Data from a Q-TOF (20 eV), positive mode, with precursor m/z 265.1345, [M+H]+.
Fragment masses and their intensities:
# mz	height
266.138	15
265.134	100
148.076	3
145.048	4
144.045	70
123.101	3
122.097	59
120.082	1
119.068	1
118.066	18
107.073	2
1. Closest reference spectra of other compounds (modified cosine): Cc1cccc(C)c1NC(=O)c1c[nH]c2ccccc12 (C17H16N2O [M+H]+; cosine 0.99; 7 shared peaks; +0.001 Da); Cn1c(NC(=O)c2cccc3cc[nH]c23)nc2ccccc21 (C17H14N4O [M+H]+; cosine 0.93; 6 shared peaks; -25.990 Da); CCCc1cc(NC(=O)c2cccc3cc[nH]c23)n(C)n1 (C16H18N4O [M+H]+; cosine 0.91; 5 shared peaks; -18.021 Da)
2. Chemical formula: C17H16N2O
3. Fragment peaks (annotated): 144.045 C9H6NO+; 122.097 C8H12N+; 118.066 C8H8N+
4. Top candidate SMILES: O=C(Nc1ccc(C)cc1C)c1c[nH]c2ccccc12
